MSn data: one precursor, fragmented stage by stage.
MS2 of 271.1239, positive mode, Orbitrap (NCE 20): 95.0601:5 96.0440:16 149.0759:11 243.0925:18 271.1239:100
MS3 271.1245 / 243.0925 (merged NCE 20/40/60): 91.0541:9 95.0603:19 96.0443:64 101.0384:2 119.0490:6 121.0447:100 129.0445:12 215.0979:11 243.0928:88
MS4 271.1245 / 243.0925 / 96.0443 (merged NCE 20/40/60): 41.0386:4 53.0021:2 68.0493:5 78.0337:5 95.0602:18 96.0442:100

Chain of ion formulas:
C16H16FN2O+, minus C2H4 gives C14H12FN2O+, minus C9H6FN gives C5H6NO+
Name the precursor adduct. [M+H]+
From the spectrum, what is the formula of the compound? C16H15FN2O
Structure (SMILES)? O=C(Nc1ccncc1)C1(c2ccc(F)cc2)CCC1
